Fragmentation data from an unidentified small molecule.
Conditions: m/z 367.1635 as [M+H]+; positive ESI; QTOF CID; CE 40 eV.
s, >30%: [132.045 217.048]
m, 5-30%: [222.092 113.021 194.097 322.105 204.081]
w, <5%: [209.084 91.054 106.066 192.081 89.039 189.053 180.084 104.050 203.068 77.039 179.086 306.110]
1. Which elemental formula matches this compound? C19H21F3N2O2
2. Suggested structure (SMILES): CN(C)Cc1ccccc1NC(=O)c1ccc(COCC(F)(F)F)cc1
